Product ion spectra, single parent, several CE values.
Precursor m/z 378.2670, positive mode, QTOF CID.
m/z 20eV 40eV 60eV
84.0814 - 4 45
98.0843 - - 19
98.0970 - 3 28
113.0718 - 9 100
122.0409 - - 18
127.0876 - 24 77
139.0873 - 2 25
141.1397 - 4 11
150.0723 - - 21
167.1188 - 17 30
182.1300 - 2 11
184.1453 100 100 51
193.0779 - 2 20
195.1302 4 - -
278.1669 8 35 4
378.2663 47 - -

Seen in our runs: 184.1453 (C9H18N3O+) tops the low-energy scan, 113.0718 (C5H9N2O+) tops the high-energy scan.
Ion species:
[M+H]+
Which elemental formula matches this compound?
C20H32FN5O
Identify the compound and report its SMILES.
CC(CN1CCN(C)CC1)NC(=O)N1CCC(Nc2ccccc2F)CC1
